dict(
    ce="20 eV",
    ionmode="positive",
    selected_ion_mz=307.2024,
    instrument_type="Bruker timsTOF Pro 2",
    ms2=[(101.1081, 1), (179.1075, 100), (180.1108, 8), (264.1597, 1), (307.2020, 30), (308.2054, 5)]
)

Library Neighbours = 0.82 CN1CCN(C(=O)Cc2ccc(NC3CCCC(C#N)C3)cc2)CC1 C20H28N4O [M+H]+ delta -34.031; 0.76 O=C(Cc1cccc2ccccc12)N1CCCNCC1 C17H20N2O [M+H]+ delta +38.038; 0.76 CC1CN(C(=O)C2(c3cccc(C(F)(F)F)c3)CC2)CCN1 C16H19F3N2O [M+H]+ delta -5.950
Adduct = [M+H]+
Formula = C17H26N2O3
Fragments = 179.1075 C11H15O2+
Smiles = COc1ccc(C(C)(C)C(=O)N2CCCNCC2)cc1OC
